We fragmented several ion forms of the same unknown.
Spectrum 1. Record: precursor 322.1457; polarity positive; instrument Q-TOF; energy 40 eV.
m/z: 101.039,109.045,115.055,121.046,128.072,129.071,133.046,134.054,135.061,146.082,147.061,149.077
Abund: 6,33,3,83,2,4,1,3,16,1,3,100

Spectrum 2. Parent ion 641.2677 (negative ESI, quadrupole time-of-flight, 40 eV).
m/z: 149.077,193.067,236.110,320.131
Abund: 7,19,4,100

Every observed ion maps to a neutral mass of 321.1384 from 322.1457 as [M+H]+, 321.1375 from 641.2677 as [2M-H]-.
Question: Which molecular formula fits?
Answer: C17H20FNO4
Question: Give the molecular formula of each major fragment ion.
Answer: from the [M+H]+ precursor, 149.077 C10H10F+; 135.061 C9H8F+; 121.046 C8H6F+; 109.045 C7H6F+; 101.039 C8H5+
Question: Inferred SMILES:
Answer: O=C(O)CC1CN(C(=O)C2(c3ccc(F)cc3)CCC2)CCO1
Question: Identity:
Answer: 2-{4-[1-(4-fluorophenyl)cyclobutanecarbonyl]morpholin-2-yl}acetic acid
